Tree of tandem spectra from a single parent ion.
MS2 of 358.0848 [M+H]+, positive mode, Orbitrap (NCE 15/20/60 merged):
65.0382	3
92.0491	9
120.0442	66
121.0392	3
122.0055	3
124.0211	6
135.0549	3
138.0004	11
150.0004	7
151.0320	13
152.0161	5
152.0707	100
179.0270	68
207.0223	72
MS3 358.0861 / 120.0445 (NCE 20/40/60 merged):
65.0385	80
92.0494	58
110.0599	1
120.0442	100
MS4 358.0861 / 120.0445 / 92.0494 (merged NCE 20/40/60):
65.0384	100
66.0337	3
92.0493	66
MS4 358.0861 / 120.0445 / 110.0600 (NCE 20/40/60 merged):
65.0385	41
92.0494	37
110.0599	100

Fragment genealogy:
C17H16N3O4S+, minus C10H10N2O3S gives C7H6NO+, minus CO gives C6H6N+
1. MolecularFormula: C17H15N3O4S
2. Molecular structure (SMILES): COC(=O)c1ccccc1NC(=O)CSc1[nH]c(=O)cc(C)c1C#N
